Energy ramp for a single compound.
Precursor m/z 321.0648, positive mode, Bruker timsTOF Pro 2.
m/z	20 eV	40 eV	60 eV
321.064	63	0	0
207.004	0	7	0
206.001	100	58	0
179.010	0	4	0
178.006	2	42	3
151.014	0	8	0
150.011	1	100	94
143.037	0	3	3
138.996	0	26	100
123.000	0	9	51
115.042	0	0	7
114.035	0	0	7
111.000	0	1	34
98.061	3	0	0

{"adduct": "[M+H]+", "fragments": "206.001 C10H5ClNO2+, 178.006 C9H5ClNO+, 150.011 C8H5ClN+, 111.000 C6H4Cl+", "formula": "C15H13ClN2O4", "smiles": "c1(-c2ocnc2C(=O)N2CCC(C(=O)O)C2)ccccc1Cl"}
